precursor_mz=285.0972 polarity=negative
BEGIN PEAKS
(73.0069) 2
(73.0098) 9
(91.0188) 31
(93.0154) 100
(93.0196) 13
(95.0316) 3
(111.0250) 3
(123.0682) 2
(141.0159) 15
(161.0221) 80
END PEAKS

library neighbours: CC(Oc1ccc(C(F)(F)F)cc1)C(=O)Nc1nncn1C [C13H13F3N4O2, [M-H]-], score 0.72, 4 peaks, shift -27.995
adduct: [M-H]-
neutral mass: 286.1041
candidate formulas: C12H13F3N4O (+1.2 ppm), C9H14F4N4O2 (-2.8 ppm), C8H20FN4O2PS (+5.6 ppm); 33 CHNOPSFCl formulas within 10 ppm
formula: C12H13F3N4O
fragments: 161.0221 C7H4F3O-, 141.0159 C7H3F2O-, 91.0188 C6H3O-
groups: benzene ring, aryl fluoride
smiles: C(F)(F)Oc1ccc(CNc2nc(C)nn2C)cc1F
name: N-{[4-(difluoromethoxy)-3-fluorophenyl]methyl}-1,3-dimethyl-1H-1,2,4-triazol-5-amine
instrument: Bruker timsTOF Pro 2
collision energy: 40 eV
ccs: 164.1
